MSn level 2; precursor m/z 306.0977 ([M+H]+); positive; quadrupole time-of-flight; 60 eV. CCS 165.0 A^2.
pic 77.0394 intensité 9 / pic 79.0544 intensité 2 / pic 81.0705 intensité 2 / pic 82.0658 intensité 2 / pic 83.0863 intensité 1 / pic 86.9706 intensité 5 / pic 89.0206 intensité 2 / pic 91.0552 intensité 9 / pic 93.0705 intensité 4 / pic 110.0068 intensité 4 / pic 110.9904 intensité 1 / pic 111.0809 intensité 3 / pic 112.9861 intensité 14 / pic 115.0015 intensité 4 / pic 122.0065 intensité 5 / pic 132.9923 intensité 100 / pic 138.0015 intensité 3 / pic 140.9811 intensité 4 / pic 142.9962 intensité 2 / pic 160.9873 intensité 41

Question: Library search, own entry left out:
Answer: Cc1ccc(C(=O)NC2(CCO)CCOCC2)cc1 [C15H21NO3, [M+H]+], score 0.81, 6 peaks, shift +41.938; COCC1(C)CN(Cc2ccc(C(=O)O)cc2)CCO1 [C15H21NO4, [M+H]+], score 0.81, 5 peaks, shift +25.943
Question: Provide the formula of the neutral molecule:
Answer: C13H17F2NO3S
Question: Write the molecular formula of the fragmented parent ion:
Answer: C13H18F2NO3S+
Question: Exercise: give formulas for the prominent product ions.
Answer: 160.9873 C6H3F2OS+, 115.0015 C5H4FS+, 112.9861 C5H2FS+
Question: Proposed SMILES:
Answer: O=C(NCCC1(O)CCCOC1)c1ccsc1C(F)F
